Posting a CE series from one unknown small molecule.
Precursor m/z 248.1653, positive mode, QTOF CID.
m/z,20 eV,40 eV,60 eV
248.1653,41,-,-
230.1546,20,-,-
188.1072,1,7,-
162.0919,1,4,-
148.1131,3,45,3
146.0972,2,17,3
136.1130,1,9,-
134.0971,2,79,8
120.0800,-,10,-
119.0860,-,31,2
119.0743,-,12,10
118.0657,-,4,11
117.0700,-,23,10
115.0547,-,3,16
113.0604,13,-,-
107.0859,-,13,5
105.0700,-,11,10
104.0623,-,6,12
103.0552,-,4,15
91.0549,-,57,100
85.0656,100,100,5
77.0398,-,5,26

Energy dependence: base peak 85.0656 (C5H9O+) at low CE -> 91.0549 (C7H7+) at high CE.
Precursor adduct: [M+H]+. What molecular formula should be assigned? C15H21NO2. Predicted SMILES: CCc1cc(NC(=O)C2(C)CCOC2)ccc1C.
